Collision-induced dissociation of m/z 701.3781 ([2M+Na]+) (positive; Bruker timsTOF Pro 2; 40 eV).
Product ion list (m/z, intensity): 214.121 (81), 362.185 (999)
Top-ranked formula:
C20H25N3O2
Major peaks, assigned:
362.185 C20H25N3NaO2+, 214.121 C12H17NNaO+
Structure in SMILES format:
Cc1cccnc1CNC(=O)N(CCO)C1CCCc2ccccc21
